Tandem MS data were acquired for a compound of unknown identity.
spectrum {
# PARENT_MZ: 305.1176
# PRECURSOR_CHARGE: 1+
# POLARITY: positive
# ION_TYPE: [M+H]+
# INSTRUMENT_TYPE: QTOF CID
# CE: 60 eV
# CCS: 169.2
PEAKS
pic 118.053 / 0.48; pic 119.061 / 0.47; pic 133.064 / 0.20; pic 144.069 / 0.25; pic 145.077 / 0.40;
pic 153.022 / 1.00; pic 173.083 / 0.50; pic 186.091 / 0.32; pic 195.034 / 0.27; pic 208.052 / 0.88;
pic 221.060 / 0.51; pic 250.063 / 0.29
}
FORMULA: C15H17ClN4O
RDBE: 9
SMILES: CC(=O)Nc1ccc(Cl)c(-c2nnc3n2CCCCC3)c1
